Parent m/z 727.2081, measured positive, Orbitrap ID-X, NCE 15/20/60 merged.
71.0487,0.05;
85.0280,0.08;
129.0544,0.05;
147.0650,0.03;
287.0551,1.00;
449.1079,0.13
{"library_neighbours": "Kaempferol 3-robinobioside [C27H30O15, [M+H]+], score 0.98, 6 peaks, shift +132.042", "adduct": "[M+H]+", "neutral_mass": "726.2007", "formula": "C32H38O19", "np_class": "Shikimates and Phenylpropanoids / Flavonoids / Flavonols", "smiles": "CC1OC(OCC2OC(Oc3c(-c4ccc(O)cc4)oc4cc(O)cc(O)c4c3=O)C(OC3OCC(O)C(O)C3O)C(O)C2O)C(O)C(O)C1O", "name": "Camelliaside B", "main_family": "Fabaceae"}
